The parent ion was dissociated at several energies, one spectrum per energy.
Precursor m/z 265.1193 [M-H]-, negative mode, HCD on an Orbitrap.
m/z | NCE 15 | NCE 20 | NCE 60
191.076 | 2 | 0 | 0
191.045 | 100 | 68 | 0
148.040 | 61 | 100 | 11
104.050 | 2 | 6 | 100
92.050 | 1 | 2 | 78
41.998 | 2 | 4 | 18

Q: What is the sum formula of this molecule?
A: C13H18N2O4
Q: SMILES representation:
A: CC(C)(C)OC(=O)NC(Cc1ccncc1)C(=O)O
